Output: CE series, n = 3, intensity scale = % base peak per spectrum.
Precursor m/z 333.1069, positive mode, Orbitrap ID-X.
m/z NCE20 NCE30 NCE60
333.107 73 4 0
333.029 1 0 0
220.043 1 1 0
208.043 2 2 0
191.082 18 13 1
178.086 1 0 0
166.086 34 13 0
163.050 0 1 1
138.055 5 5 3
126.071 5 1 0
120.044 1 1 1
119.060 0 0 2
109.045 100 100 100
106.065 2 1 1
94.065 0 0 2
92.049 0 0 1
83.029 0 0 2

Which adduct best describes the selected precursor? [M+H]+. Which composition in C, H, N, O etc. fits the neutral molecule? C17H17FN2O2S. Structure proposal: CCOC(=O)c1ccc(NC(=S)NCc2ccc(F)cc2)cc1.
